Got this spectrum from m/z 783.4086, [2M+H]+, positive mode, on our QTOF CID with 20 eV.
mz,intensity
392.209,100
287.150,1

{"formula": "C22H25N5O2", "fragments": "392.209 C22H26N5O2+", "groups": "amide, methoxy, tertiary amine, benzene ring, pyridine, piperazine, pyrazole", "smiles": "COc1ccccc1-c1cc(C(=O)N2CCN(C(C)c3cccnc3)CC2)[nH]n1"}
